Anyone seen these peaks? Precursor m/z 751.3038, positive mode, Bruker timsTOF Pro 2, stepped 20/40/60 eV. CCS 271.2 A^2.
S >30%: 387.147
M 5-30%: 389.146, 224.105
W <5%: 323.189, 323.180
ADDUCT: [2M+Na]+
FORMULA: C17H24N4O3S
SMILES: CC(C)c1n[nH]c(-c2ccccc2NS(=O)(=O)CC2CCCCO2)n1
